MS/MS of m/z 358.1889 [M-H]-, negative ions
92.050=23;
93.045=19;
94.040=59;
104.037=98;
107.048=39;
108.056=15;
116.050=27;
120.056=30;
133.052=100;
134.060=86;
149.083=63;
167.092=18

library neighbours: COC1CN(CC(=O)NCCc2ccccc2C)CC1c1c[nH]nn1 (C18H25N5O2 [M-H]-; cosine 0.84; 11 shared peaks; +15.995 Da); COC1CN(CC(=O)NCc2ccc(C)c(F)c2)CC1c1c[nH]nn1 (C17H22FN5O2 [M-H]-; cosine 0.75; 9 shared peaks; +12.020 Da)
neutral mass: 359.1957
candidate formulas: C18H25N5O3 (+1.2 ppm), C13H28F3N5OS (-1.4 ppm), C16H32F3NS2 (+9.3 ppm); 41 CHNOPSFCl formulas within 10 ppm
formula: C18H25N5O3
fragments: 149.083 C7H9N4-, 134.060 C8H8NO-, 133.052 C6H5N4-
smiles: COCc1ccccc1CNC(=O)CN1CC(OC)C(c2c[nH]nn2)C1
instrument: Bruker timsTOF Pro 2
collision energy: 60 eV
ccs: 186.1
